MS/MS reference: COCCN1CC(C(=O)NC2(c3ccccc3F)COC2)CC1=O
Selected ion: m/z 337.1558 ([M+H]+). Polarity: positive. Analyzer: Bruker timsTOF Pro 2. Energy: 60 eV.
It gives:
77.039;51 "C6H5+"
82.065;65 "C5H8N+"
88.076;14 "C4H10NO+"
101.039;20 "C8H5+"
103.055;88 "C8H7+"
109.045;75 "C7H6F+"
110.061;100
121.045;17 "C8H6F+"
123.061;26 "C8H8F+"
133.045;23 "C9H6F+"
150.071;20 "C9H9FN+"
151.056;12 "C9H8FO+"
Ion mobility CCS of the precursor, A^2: 177.8
